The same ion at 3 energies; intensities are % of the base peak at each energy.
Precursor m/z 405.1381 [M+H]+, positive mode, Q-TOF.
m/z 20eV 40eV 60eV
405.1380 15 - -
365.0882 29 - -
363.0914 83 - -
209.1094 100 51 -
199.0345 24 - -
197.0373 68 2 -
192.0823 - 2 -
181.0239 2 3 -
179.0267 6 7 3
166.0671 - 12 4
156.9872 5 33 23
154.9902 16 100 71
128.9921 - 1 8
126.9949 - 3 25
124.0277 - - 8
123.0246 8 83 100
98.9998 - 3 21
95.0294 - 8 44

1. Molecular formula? C21H22ClFN2O3
2. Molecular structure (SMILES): CC(C)Oc1ccc(Cl)cc1C(=O)N1CCN(C(=O)c2cccc(F)c2)CC1
